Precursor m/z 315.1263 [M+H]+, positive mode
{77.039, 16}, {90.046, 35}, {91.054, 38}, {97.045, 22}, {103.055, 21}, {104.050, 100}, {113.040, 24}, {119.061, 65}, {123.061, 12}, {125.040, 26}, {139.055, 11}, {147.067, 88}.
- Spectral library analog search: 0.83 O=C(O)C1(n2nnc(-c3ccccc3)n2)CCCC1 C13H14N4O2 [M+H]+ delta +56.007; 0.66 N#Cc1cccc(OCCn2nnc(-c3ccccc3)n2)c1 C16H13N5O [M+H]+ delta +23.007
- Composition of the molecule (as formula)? C16H15FN4O2
- What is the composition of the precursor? C16H16FN4O2+
- Determine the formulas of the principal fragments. 147.067 C7H7N4+, 125.040 C7H6FO+, 113.040 C6H6FO+, 97.045 C6H6F+, 91.054 C7H7+
- Motif-indicating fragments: 77.039 = phenyl
- What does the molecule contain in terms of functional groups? alcohol, benzene ring, aryl fluoride
- SMILES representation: OC(COc1ccccc1F)Cn1nnc(-c2ccccc2)n1
- Which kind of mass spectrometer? Bruker timsTOF Pro 2
- CE: 40 eV
- CCS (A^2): 169.6
